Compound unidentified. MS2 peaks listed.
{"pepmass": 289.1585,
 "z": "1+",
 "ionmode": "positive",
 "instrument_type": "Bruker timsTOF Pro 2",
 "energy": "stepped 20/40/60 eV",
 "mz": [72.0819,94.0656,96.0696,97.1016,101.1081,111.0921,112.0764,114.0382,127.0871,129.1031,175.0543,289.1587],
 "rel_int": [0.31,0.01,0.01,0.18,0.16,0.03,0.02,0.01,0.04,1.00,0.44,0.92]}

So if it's [M+H]+, the molecule itself is 289.1585 - 1.0073 = 288.1512 Da.
Formula: C13H24N2O3S, +1.6 ppm, RDBE 3 (one of 18 candidates at 10 ppm).
Working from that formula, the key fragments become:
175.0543 C6H11N2O2S+, loss of C7H14O
129.1031 C6H13N2O+, loss of C7H12O2S
127.0871 C6H11N2O+, loss of C7H14O2S
101.1081 C5H13N2+, loss of C8H12O3S
97.1016 C7H13+, loss of C6H12N2O3S
72.0819 C4H10N+, loss of C9H15NO3S; valine immonium
Note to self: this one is CC1(C)CNC(=O)C1NS(=O)(=O)CC1CCCCC1, C13H24N2O3S.
